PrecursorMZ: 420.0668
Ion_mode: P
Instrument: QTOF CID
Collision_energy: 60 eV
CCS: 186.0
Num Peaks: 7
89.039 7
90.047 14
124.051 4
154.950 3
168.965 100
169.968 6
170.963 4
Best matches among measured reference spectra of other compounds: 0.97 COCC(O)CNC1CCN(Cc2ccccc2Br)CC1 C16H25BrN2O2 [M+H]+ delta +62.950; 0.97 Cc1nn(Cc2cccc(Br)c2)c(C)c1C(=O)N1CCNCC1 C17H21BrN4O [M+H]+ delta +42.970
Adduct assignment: [M+H]+
Identify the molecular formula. C17H18BrN5O3
Please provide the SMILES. CN(Cc1ccc(Br)cc1)C(=O)Cn1cnc2c1c(=O)n(C)c(=O)n2C
